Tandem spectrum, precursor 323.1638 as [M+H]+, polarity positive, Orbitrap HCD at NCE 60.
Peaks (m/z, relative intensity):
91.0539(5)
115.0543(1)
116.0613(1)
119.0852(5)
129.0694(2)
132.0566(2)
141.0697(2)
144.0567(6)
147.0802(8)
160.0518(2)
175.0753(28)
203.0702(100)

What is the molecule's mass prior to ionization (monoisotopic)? 322.1569. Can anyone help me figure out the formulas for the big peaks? 203.0702 C12H11O3+, 175.0753 C11H11O2+, 147.0802 C10H11O+, 144.0567 C10H8O+, 91.0539 C7H7+. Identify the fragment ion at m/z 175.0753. C11H11O2+. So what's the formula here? C21H22O3. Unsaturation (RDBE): 11. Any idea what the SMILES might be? Cc1c(Cc2ccccc2)c(=O)oc2c(C)c(OC(C)C)ccc12.
